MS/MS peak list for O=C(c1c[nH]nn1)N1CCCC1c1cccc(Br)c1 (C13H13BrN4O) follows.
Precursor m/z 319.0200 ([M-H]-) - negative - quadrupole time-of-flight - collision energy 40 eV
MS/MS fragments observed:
78.9191:78 [Br-] 95.0121:5 [C3HN3O-] 110.0360:5 [C4H4N3O-] 134.0359:7 [C6H4N3O-] 136.0518:100 [C6H6N3O-] 184.0508:3 [C10H6N3O-] 194.9452:31 [C8H4BrO-] 212.0819:5 [C12H10N3O-] 290.9902:2 [C11H8BrN4O-] 319.0203:32 [C13H12BrN4O-]
